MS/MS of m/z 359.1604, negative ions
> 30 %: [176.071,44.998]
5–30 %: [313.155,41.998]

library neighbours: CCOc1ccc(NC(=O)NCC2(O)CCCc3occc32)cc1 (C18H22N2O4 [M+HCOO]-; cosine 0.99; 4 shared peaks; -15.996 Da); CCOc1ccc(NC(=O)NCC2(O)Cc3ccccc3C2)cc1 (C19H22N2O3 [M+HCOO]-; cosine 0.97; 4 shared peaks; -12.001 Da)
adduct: [M+HCOO]-
neutral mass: 314.1630
candidate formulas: C13H22F4N2O2 (+1.5 ppm), C16H24F2N2S (-2.0 ppm), C18H22N2O3 (-2.7 ppm); 17 CHNOPSFCl formulas within 5 ppm
formula: C18H22N2O3
neutral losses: CH2O2 (formic acid from the adduct) to 313.155
diagnostic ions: 41.998 = cyanate
smiles: CCOc1ccc(NC(=O)NCC(C)(O)c2ccccc2)cc1
instrument: Orbitrap ID-X
collision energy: NCE 20
